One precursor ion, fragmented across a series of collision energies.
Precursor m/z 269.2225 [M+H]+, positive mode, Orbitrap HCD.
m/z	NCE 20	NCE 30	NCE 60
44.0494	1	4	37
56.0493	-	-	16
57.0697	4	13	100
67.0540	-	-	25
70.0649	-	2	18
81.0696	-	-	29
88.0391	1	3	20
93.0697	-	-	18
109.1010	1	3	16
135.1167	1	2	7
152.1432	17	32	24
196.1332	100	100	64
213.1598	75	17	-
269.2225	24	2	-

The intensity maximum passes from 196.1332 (C11H18NO2+) at low energy to 57.0697 (C4H9+) at high energy.
{"fragments": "213.1598 C11H21N2O2+, 196.1332 C11H18NO2+, 152.1432 C10H18N+, 109.1010 C8H13+, 93.0697 C7H9+, 88.0391 C3H6NO2+, 81.0696 C6H9+, 70.0649 C4H8N+", "formula": "C15H28N2O2", "smiles": "CC(C)(C)OC(=O)N1CCC2(CCC(N)CC2)CC1"}
